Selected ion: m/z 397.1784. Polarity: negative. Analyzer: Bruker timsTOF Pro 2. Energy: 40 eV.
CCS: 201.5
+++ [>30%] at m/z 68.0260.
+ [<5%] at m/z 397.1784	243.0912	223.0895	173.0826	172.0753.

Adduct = [M-H]-
Formula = C23H22N6O
Rdbe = 16
Smiles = O=C(Nc1ccccc1Cn1cncn1)C1CCn2c(cnc2-c2ccccc2)C1
